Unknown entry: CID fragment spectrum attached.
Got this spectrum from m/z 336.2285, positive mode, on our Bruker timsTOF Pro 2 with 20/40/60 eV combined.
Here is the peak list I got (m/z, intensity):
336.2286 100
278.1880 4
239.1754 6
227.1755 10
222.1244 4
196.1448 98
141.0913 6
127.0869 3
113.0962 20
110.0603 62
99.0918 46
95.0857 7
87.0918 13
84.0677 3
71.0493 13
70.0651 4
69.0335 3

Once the [M+H]+ adduct is accounted for, M = 336.2285 - 1.0073 = 335.2212 Da.
16 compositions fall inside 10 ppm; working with C18H29N3O3 (+1.0 ppm; RDBE 6).
What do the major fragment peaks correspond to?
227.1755 C12H23N2O2+, loss of C6H7NO
196.1448 C10H18N3O+, loss of C8H12O2
141.0913 C8H13O2+, loss of C10H17N3O
113.0962 C7H13O+, loss of C11H17N3O2
110.0603 C6H8NO+, loss of C12H22N2O2
99.0918 C5H11N2+, loss of C13H19NO3
95.0857 C7H11+, loss of C11H19N3O3
87.0918 C4H11N2+, loss of C14H19NO3
71.0493 C4H7O+, loss of C14H23N3O2
Verdict: CCC1OCCCC1C(=O)N1CCN(Cc2nc(C)c(C)o2)CC1 (formula C18H29N3O3).
No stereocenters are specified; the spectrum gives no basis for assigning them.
